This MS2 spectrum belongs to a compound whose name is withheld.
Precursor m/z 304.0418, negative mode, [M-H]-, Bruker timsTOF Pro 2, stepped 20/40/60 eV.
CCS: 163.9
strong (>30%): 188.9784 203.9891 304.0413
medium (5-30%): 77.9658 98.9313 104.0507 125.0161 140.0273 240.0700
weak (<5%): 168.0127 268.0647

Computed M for [M-H]-: 304.0418 + 1.0073 = 305.0491
A 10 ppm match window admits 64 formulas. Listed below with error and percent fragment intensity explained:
C10H10ClF2N5O2 -0.1 ppm, 98%
C12H16ClNO4S +0.7 ppm, 100%
C11H14ClFN3O2P -1.8 ppm, 98%
C13H9ClFN5O +3.6 ppm, 98%
Assigned: C12H16ClNO4S; ppm error +0.7; rings + double bonds 5.
Assign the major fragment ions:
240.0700 C11H14NO3S-, loss of CHClO
203.9891 C7H7ClNO2S-, loss of C5H8O2
188.9784 C7H6ClO2S-, loss of C5H9NO2
125.0161 C7H6Cl-, loss of C5H9NO4S
77.9658 NO2S-, loss of C12H15ClO2
The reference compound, Cc1ccc(Cl)c(S(=O)(=O)NC(C(=O)O)C(C)C)c1, has the formula C12H16ClNO4S.
